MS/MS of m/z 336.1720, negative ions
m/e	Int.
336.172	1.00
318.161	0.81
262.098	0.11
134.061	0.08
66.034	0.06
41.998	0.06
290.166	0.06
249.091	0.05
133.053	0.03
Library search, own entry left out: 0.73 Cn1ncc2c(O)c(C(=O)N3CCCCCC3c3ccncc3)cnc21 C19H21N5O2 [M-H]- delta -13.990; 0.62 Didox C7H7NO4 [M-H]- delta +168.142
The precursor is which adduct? [M-H]-
Top-ranked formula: C20H23N3O2
SMILES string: C1CCCCN(C(=O)c2ccc(C3CC3)[nH]c2=O)C1c1ccncc1
Which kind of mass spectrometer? Orbitrap ID-X
Energy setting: stepped or merged NCE 20/30/60
